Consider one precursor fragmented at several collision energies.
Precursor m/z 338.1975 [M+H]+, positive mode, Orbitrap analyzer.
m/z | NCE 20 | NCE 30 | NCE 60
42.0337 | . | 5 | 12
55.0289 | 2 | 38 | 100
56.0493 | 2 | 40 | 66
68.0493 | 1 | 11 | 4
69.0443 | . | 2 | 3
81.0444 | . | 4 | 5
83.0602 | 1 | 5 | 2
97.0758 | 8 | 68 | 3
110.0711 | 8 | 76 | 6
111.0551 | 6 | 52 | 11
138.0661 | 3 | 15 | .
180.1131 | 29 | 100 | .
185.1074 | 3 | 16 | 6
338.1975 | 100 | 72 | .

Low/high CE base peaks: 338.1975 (C19H24N5O+) / 55.0289 (C2H3N2+).
FRAGMENTS	185.1074 C12H13N2+; 180.1131 C9H14N3O+; 138.0661 C6H8N3O+; 111.0551 C5H7N2O+; 110.0711 C5H8N3+; 97.0758 C5H9N2+; 68.0493 C4H6N+; 56.0493 C3H6N+
FORMULA	C19H23N5O
SMILES	CC(C)c1noc(CN2CC(n3c(C4CC4)nc4ccccc43)C2)n1
